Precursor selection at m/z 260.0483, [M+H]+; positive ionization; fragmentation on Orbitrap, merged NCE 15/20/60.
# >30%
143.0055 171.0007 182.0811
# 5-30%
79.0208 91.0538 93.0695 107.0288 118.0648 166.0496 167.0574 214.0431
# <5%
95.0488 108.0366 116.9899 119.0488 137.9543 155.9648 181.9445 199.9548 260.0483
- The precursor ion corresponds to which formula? C11H12ClFNO3+
- Candidate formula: C11H11ClFNO3
- RDBE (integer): 6
- List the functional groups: carboxylic acid; amide; benzene ring; aryl fluoride; aryl chloride
- Elucidated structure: Cc1cc(C(=O)NC(C)C(=O)O)c(Cl)cc1F
